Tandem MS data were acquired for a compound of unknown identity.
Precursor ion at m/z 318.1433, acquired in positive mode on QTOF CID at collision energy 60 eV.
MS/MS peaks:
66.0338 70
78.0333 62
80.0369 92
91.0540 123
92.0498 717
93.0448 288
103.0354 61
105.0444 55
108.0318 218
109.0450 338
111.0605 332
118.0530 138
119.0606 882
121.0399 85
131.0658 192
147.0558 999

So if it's [M+H]+, the molecule itself is 318.1433 - 1.0073 = 317.1360 Da.
Elemental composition C14H18F3N3O2 (+2.9 ppm, RDBE 6), picked from 39 formulas within 10 ppm.
Peak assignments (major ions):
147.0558 C8H7N2O+, loss of C6H12F3NO
131.0658 C7H9F2+, loss of C7H10FN3O2
119.0606 C7H7N2+, loss of C7H12F3NO2
118.0530 C7H6N2+, loss of C7H13F3NO2
111.0605 C7H8F+, loss of C7H11F2N3O2
109.0450 C7H6F+, loss of C7H13F2N3O2
108.0318 C5H4N2O+, loss of C9H15F3NO
93.0448 C5H5N2+, loss of C9H14F3NO2
92.0498 C6H6N+, loss of C8H13F3N2O2
Solution: 2-methoxy-5-{[4-(trifluoromethyl)cyclohexyl]amino}pyridine-3-carboxamide (C14H18F3N3O2), SMILES C1(C(F)(F)F)CCC(Nc2cnc(OC)c(C(N)=O)c2)CC1.
